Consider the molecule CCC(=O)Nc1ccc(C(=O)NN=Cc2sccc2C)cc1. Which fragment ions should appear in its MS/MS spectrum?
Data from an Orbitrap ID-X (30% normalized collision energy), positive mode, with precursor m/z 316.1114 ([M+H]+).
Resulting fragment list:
```
> 80.0494 / 0.30
> 94.0651 / 0.04
> 97.0106 / 0.03
> 119.0604 / 0.02
> 120.0444 / 0.30
> 121.0283 / 0.06
> 124.0215 / 0.36
> 135.0551 / 0.02
> 150.0914 / 0.21
> 162.0662 / 0.04
> 167.0275 / 0.03
> 175.0867 / 0.13
> 176.0707 / 1.00
> 191.0816 / 0.20
> 193.0973 / 0.08
> 218.0928 / 0.07
> 316.1117 / 0.18
```
